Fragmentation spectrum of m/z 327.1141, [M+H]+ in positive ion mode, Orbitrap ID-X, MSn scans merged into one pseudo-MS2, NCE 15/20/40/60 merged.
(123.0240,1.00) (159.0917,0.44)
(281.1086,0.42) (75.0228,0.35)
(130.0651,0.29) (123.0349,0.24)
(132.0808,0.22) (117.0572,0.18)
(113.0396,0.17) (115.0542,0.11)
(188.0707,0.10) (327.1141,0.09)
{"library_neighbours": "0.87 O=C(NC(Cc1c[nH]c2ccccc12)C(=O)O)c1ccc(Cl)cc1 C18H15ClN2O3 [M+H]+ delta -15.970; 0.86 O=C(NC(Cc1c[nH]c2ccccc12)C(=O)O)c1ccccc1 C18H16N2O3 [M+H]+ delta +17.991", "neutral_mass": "326.1067", "formula": "C18H15FN2O3", "fragments": "281.1086 C17H14FN2O+; 159.0917 C10H11N2+; 130.0651 C9H8N+; 123.0240 C7H4FO+; 75.0228 C6H3+", "neutral_losses": "CH2O2 (formic acid (or H2O + CO)) to 281.1086", "diagnostic_ions": "159.0917 = tryptophan immonium, 130.0651 = indolylmethyl (quinolinium)", "class": "Benzenoids > Benzene and substituted derivatives > Benzoic acids and derivatives", "groups": "carboxylic acid, amide, benzene ring, indole, aryl fluoride", "smiles": "O=C(NC(Cc1c[nH]c2ccccc12)C(=O)O)c1ccc(F)cc1", "name": "2-[(4-fluorobenzoyl)amino]-3-(1H-indol-3-yl)propanoic acid"}
